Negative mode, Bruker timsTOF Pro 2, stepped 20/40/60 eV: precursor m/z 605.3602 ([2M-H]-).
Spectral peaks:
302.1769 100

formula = C18H25NO3
precursor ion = C36H49N2O6-
fragments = 302.1769 C18H24NO3-
